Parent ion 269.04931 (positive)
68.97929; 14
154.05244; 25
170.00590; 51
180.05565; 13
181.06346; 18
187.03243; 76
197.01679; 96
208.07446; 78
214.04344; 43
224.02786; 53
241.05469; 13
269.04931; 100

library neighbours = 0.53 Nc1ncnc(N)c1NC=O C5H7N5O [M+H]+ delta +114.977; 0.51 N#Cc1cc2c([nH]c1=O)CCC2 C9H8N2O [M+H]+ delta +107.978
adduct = [M+H]+
neutral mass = 268.0419
candidate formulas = C13H14ClO2P (+0.1 ppm), C7H7F3N4O4 (+0.4 ppm), C13H8N4OS (+0.6 ppm), C12H10ClFN2O2 (+2.1 ppm); 17 CHNOPSFCl formulas within 5 ppm
formula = C13H8N4OS
class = Organoheterocyclic compounds / Benzothiazoles
smiles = O=C1Nc2ccc3ncsc3c2C1=Cc1cnc[nH]1
instrument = Orbitrap ID-X, MSn scans merged into one pseudo-MS2
collision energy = stepped or merged NCE 20/40/60
